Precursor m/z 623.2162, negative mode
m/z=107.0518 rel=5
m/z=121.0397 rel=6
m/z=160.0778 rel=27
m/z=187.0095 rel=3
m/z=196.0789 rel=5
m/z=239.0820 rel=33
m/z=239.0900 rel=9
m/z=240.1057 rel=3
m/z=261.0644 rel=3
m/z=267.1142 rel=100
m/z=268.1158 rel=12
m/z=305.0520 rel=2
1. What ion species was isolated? [2M-H]-
2. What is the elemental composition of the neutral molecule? C17H16N2O4
3. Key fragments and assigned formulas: 267.1142 C16H15N2O2-; 239.0820 C14H11N2O2-; 160.0778 C10H10NO-
4. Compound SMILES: c1cc(C)c2c(c1)C(NC(=O)c1cccc(C(=O)O)n1)CCO2
5. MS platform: Bruker timsTOF Pro 2
6. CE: 60 eV
7. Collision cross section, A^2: 232.2
